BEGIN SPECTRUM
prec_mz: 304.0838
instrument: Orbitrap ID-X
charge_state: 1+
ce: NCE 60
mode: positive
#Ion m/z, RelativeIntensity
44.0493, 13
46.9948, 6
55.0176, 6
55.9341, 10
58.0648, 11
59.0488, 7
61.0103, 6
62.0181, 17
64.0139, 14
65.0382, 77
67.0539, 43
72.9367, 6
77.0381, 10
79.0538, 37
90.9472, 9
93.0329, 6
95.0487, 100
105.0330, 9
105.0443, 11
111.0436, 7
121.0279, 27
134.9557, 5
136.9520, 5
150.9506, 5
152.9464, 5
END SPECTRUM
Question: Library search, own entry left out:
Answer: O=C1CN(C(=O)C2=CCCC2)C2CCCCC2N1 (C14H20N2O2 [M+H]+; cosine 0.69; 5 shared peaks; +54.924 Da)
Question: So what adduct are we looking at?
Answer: [M+H]+
Question: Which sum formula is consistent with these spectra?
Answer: C12H17NO6S
Question: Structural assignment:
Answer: COCCN(C)S(=O)(=O)c1ccc(C(=O)O)cc1OC
